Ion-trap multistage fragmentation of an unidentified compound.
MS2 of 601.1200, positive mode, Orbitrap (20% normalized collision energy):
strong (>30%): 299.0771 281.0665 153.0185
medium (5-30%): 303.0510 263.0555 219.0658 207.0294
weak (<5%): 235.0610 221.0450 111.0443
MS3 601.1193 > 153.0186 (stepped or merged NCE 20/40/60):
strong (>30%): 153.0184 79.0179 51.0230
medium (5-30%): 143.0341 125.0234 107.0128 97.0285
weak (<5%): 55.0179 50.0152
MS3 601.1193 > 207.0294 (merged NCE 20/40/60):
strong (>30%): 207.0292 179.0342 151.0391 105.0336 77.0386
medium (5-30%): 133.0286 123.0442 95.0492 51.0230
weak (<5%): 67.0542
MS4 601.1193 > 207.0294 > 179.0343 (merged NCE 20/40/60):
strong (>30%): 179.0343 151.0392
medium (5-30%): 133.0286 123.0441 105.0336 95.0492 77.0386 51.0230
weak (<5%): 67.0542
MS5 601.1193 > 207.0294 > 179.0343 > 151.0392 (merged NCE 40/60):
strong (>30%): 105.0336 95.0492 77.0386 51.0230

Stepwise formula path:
C28H25O15+ -(C21H20O11)-> C7H5O4+
C28H25O15+ -(C18H18O10)-> C10H7O5+ -(CO)-> C9H7O4+ -(CO)-> C8H7O3+
Question: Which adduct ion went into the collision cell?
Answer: [M+H]+
Question: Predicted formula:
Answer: C28H24O15
Question: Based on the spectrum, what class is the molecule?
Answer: Flavonoids / Flavonoid glycosides
Question: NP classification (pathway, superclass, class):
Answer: Shikimates and Phenylpropanoids > Flavonoids > Flavonols
Question: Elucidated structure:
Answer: CC1OC(Oc2c(-c3ccc(O)c(O)c3)oc3cc(O)cc(O)c3c2=O)C(OC(=O)c2cc(O)c(O)c(O)c2)C(O)C1O
Question: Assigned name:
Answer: 2''-O-Galloylquercitrin
